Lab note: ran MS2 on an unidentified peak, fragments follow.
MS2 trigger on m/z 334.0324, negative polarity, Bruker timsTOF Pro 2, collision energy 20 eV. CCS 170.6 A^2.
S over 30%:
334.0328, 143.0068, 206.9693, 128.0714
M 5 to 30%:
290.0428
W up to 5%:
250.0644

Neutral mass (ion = [M-H]-): 334.0324 + 1.0073 = 335.0397 Da.
Taking C13H15ClFNO4S from the 96 candidates at 10 ppm (+0.7 ppm error, RDBE 6).
Identify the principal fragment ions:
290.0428 C12H14ClFNO2S-, loss of carbon dioxide (CO2)
206.9693 C7H5ClFO2S-, loss of C6H9NO2
143.0068 C7H5ClF-, loss of C6H9NO4S
128.0714 C6H10NO2-, loss of C7H4ClFO2S
The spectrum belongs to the C13H15ClFNO4S compound O=C(O)C1CCCCN1S(=O)(=O)Cc1c(F)cccc1Cl.
